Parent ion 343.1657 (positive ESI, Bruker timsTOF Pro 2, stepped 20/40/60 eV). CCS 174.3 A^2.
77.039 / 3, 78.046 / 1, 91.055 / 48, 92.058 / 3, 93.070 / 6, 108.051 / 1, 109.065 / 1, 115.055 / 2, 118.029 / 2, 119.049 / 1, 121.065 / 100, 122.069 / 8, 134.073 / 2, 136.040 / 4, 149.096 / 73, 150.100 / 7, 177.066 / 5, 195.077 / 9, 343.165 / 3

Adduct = [M+H]+
Neutral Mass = 342.1580
Formula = C19H22N2O4
Smiles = COc1ccccc1CC(C)N(C)C(=O)c1ccc(C(=O)O)c(C)n1
Name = 6-{[1-(2-methoxyphenyl)propan-2-yl](methyl)carbamoyl}-2-methylpyridine-3-carboxylic acid
